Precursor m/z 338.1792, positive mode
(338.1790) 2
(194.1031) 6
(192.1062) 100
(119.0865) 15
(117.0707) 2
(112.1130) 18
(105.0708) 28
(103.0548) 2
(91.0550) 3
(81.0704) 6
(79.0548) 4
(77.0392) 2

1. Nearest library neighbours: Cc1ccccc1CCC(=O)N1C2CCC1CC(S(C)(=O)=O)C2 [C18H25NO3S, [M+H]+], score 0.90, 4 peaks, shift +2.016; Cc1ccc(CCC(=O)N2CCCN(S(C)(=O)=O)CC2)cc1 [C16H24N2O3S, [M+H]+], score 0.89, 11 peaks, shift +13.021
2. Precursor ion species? [M+H]+
3. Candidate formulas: C18H27NO3S (+2.3 ppm), C10H24ClN9O2 (-6.6 ppm), C15H31NO3S2 (-7.7 ppm), C15H23N5O4 (-9.1 ppm); 29 CHNOPSFCl formulas within 10 ppm
4. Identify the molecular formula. C18H27NO3S
5. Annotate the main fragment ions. 192.1062 C8H18NO2S+, 112.1130 C7H14N+, 105.0708 C8H9+
6. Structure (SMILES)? Cc1ccc(CCC(=O)N(C)C2CCCCC2S(C)(=O)=O)cc1
7. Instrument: Bruker timsTOF Pro 2
8. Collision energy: stepped 20/40/60 eV
9. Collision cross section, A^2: 176.3
